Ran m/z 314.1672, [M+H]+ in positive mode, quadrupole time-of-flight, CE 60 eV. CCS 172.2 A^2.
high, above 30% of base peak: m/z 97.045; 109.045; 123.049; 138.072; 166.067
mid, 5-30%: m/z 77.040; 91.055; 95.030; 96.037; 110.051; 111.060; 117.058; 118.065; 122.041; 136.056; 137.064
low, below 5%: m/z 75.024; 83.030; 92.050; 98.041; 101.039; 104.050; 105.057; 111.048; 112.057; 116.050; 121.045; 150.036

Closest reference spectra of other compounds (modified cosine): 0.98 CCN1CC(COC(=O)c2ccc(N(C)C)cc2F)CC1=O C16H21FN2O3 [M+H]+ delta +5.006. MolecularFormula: C18H20FN3O. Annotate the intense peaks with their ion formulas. 166.067 C9H9FNO+, 138.072 C8H9FN+, 123.049 C7H6FN+, 122.041 C7H5FN+, 118.065 C8H8N+, 109.045 C7H6F+, 97.045 C6H6F+, 95.030 C6H4F+. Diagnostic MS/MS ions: 109.045 = fluorobenzyl. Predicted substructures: amide, aniline nitrogen, benzene ring, pyridine, aryl fluoride. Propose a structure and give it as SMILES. CN(C)c1ccc(C(=O)N(Cc2ccccn2)C2CC2)c(F)c1.
